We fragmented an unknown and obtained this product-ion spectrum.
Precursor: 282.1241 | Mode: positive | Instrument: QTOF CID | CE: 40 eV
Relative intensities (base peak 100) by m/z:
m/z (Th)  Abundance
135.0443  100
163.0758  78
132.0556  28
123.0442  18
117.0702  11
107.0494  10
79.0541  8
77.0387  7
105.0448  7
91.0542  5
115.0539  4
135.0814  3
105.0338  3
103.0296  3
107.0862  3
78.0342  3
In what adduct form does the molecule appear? [M+H]+. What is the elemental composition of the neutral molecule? C16H15N3O2. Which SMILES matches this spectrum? N#Cc1cccnc1NCc1ccc2c(c1)OCCCO2. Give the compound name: 2-{[(3,4-dihydro-2H-1,5-benzodioxepin-7-yl)methyl]amino}pyridine-3-carbonitrile.
